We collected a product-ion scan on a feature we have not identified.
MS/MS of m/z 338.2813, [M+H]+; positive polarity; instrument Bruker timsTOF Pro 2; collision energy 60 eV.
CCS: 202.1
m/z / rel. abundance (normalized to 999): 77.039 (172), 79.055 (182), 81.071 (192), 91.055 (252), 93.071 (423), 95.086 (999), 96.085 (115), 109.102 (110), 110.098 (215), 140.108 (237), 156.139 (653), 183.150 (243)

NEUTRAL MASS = 337.2729
PRECURSOR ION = C19H36N3O2+
FORMULA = C19H35N3O2
RDBE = 4
SMILES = C1(CN(C)C)CCC(NC(=O)N2CCC3(CCOCC3)CC2)CC1
